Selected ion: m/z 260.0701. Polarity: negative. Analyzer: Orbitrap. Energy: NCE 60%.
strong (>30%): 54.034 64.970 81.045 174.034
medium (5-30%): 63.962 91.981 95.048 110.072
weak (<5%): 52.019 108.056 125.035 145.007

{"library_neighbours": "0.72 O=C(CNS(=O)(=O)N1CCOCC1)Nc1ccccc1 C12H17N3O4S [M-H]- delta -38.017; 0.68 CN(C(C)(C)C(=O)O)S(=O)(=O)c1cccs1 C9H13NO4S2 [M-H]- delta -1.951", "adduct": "[M-H]-", "formula": "C9H15N3O4S", "precursor_ion": "C9H14N3O4S-", "smiles": "C(=O)(O)C(C)(C)N(C)S(=O)(=O)c1ccnn1C"}
